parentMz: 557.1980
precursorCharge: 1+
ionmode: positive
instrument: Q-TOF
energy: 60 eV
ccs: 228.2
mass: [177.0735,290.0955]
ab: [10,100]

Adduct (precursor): [2M+Na]+. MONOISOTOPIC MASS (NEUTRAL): 267.1041. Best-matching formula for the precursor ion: C24H34N6NaO4S2+. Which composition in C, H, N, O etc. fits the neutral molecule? C12H17N3O2S. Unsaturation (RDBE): 6. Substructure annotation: amide, lactam, thiazole. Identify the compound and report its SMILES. CN1CCCCC(C(=O)NCc2nccs2)C1=O.
